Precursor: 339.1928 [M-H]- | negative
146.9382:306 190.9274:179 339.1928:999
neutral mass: 340.2012
candidate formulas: C17H28N2O5 (+0.7 ppm), C14H29FN2O6 (-2.6 ppm), C18H24N6O (-3.2 ppm), C11H29N6O4P (+3.8 ppm); 18 CHNOPSFCl formulas within 5 ppm
formula: C18H24N6O
instrument: Orbitrap ID-X
collision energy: NCE 20%
